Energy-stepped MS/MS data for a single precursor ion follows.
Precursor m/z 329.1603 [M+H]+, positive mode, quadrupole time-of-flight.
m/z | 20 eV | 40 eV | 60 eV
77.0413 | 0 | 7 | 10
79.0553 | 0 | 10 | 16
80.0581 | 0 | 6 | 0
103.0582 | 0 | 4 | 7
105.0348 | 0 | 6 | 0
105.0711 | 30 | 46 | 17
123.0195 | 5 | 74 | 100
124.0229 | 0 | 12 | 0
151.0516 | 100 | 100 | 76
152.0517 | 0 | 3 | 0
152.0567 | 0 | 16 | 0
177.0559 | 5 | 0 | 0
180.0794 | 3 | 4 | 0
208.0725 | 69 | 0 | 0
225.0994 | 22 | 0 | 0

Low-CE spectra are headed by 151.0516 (C7H7N2O2+); high-CE spectra are headed by 123.0195 (C5H3N2O2+).
formula: C17H20N4O3
smiles: c1cccc(C(C)N(CC(N)=O)C(=O)c2cnn3c2OCCC3)c1
